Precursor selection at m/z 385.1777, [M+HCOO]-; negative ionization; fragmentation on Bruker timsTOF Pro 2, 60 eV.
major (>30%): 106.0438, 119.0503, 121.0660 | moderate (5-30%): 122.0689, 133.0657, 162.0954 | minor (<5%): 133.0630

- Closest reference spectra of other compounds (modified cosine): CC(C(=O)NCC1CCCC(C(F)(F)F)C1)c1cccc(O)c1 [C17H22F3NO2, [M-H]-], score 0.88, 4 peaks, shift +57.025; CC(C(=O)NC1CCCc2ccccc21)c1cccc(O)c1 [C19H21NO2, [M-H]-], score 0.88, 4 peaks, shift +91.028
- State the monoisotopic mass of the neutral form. 340.1787
- Formula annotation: C20H24N2O3
- Annotated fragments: 133.0657 C9H9O-; 121.0660 C8H9O-; 119.0503 C8H7O-; 106.0438 C7H6O-
- What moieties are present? alcohol; urea; benzene ring
- Proposed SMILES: CC(NC(=O)NC(CO)Cc1ccccc1)C1COc2ccccc21
